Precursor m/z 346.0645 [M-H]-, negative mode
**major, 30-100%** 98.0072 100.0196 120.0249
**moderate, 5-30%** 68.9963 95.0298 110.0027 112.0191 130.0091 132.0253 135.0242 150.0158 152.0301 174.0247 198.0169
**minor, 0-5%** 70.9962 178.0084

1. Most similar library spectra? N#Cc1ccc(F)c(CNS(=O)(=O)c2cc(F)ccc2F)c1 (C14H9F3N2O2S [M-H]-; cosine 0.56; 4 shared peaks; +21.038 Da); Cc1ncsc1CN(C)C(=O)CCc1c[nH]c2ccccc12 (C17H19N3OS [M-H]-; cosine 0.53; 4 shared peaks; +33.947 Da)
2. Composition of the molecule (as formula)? C14H13F4N3OS
3. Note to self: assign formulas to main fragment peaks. 120.0249 C7H3FN-; 100.0196 C7H2N-; 98.0072 C4H4NS-
4. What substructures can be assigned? urea, benzene ring, thiazole, trifluoromethyl, aryl fluoride
5. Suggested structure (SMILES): FC(F)(F)C(NC(=O)NCc1nc(C)cs1)c1ccc(F)cc1
6. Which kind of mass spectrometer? Bruker timsTOF Pro 2
7. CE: 60 eV
8. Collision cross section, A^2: 187.3
